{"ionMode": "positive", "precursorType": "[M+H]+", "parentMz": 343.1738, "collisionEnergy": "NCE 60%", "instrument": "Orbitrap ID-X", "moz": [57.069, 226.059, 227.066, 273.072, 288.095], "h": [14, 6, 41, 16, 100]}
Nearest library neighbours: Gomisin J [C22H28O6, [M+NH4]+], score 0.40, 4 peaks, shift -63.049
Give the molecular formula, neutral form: C16H21F3N4O
Class-specific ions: 57.069 = butyl cation
Which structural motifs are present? amide, pyrazole, pyrimidine, trifluoromethyl
SMILES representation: CC(C)CNC(=O)c1cc2nc(C(C)(C)C)cc(C(F)(F)F)n2n1
Compound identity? 5-tert-butyl-N-(2-methylpropyl)-7-(trifluoromethyl)pyrazolo[1,5-a]pyrimidine-2-carboxamide
